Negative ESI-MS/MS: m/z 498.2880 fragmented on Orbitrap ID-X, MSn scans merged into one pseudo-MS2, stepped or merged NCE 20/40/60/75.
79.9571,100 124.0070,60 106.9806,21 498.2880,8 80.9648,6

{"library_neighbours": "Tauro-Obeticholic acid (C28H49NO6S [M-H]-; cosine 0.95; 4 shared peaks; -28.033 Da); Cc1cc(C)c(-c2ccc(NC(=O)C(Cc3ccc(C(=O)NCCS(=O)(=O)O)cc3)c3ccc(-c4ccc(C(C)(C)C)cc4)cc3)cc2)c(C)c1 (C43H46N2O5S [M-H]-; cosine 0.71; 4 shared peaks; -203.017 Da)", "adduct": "[M-H]-", "formula": "C26H45NO6S", "precursor_ion": "C26H44NO6S-", "class": "Lipids and lipid-like molecules > Steroids and steroid derivatives > Bile acids, alcohols and derivatives", "np_class": "Terpenoids > Steroids > Cholane steroids", "groups": "amide; alcohol; sulfonic acid; steroid-type tetracycle", "smiles": "CC(CCC(=O)NCCS(=O)(=O)O)C1CCC2C3C(O)CC4CC(O)CCC4(C)C3CCC12C", "main_family": "Hominidae"}
